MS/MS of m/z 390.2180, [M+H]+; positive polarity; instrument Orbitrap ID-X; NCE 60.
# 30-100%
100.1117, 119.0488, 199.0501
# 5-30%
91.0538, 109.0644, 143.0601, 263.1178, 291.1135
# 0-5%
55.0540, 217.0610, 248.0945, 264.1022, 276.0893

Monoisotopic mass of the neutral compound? 389.2103
What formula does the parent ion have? C24H28N3O2+
Mass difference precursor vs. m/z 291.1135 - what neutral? C6H13N
Molecular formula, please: C24H27N3O2
In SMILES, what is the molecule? Cc1cccc(C(=O)Nc2c(C(=O)N3CCC(C)CC3)[nH]c3ccc(C)cc23)c1
